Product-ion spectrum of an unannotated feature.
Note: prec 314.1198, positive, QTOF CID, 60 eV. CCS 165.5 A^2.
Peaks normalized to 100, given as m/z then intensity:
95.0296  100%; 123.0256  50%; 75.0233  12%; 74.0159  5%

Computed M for [M+H]+: 314.1198 - 1.0073 = 313.1125
For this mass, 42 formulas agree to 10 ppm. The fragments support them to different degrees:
C15H17F2NO4 -0.1 ppm, 100%
C18H16FNO3 +3.5 ppm, 100%
C16H18F3NS +4.2 ppm, 100%
C13H14F3N5O -8.1 ppm, 100%
The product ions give C18H16FNO3 and C15H17F2NO4 the same support; formula: C18H16FNO3 (+3.5 ppm, RDBE 11).
Product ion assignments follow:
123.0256 C7H4FO+, loss of C11H13NO2
95.0296 C6H4F+, loss of C12H13NO3
75.0233 C6H3+, loss of C12H14FNO3
Suggested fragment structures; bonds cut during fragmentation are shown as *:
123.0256 *C(=O)c1ccc(F)cc1
95.0296 *c1ccc(F)cc1
What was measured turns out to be COC(=O)C1CCN(C(=O)c2ccc(F)cc2)c2ccccc21, i.e. C18H16FNO3.
